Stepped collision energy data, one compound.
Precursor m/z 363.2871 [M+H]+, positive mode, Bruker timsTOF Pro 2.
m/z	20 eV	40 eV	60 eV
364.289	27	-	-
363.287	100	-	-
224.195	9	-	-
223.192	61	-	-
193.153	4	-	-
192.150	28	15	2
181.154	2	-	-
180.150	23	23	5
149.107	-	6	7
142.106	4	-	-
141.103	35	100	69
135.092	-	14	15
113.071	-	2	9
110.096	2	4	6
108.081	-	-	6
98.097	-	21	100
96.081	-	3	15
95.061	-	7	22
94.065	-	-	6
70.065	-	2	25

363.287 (C19H35N6O+) is most intense at low collision energy but is overtaken by 98.097 (C6H12N+) at high collision energy.
Question: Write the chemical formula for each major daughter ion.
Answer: 223.192 C12H23N4+, 192.150 C11H18N3+, 180.150 C10H18N3+, 141.103 C7H13N2O+, 135.092 C8H11N2+, 98.097 C6H12N+, 96.081 C6H10N+, 95.061 C5H7N2+
Question: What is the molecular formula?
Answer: C19H34N6O
Question: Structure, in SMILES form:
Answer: CN1CCC(NC(=O)N(C)CC2CCCN(C)C2c2cnn(C)c2)CC1
